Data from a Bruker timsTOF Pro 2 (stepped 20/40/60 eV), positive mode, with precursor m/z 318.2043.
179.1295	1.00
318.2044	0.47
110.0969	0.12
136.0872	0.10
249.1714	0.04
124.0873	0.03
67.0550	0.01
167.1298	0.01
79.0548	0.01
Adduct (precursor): [M+H]+
Formula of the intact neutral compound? C15H23N7O
What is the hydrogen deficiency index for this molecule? 8
Canonical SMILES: Cc1cc(NC(=O)CN2CCCC(Cn3cncn3)C2)n(C)n1
